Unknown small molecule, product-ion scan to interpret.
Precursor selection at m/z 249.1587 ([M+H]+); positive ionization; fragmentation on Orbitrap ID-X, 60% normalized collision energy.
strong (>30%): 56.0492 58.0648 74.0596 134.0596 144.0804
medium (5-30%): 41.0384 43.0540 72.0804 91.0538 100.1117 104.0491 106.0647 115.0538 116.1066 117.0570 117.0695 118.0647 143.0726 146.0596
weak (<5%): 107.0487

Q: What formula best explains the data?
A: C14H20N2O2
Q: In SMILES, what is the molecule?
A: CC(C)NCC(O)COc1cccc2[nH]ccc12
Q: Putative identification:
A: pindolol
